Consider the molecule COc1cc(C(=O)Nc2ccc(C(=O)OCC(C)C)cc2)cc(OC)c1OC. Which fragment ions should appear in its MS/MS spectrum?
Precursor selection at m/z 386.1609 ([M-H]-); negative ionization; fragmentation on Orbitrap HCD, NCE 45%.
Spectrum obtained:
41.998/4 81.034/5 109.029/7 120.008/6 135.032/19 137.024/34 152.047/3 155.034/5 192.102/2 268.096/2 301.094/5 312.087/9 328.117/3 338.102/8 341.089/22 342.133/5 355.105/5 356.112/100 370.128/9 371.136/3
